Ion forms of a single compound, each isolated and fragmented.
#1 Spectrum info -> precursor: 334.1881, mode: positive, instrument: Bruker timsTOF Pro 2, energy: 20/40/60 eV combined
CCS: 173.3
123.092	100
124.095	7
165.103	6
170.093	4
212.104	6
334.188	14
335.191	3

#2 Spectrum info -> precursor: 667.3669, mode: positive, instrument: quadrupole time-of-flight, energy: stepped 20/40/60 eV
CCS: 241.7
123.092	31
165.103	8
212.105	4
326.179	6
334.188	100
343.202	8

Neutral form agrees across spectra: 333.1808 from 334.1881 as [M+H]+; 333.1798 from 667.3669 as [2M+H]+.
Empirical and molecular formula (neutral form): C16H23N5O3
Annotate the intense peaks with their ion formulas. from the [2M+H]+ precursor, 334.188 C16H24N5O3+, 165.103 C9H13N2O+, 123.092 C7H11N2+
What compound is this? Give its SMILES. Cc1noc(COC2CN(C(=O)CC(C)c3c(C)n[nH]c3C)C2)n1
Name: 3-(3,5-dimethyl-1H-pyrazol-4-yl)-1-{3-[(3-methyl-1,2,4-oxadiazol-5-yl)methoxy]azetidin-1-yl}butan-1-one
